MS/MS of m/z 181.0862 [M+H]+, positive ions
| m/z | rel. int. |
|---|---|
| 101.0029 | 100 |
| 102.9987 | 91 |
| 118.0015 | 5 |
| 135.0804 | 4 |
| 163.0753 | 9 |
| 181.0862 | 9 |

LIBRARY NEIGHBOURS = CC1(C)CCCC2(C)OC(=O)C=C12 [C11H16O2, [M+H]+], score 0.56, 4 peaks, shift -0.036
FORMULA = C10H12O3
INSTRUMENT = Orbitrap ID-X
COLLISION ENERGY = NCE 20
